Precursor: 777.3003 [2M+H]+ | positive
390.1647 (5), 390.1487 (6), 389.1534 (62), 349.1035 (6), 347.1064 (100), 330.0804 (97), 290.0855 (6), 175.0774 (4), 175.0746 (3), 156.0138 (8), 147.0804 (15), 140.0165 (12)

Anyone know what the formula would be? C20H24N2O4S
Fragment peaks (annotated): 330.0804 C17H16NO4S+; 290.0855 C15H16NO3S+; 147.0804 C10H11O+; 140.0165 C6H6NOS+
Top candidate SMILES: CC(C)NS(=O)(=O)c1ccc(NC(=O)COc2ccc3c(c2)CCC3)cc1
Instrument: Bruker timsTOF Pro 2
CE: 40 eV
Collision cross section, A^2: 281.7
